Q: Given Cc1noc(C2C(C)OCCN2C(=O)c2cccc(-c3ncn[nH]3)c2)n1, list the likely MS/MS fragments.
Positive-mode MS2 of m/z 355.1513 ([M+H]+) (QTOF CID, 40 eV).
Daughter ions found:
INTENSE (30-100%): [144.0562 [C8H6N3+]	172.0512 [C9H6N3O+]]
MODERATE (5-30%): [117.0454]
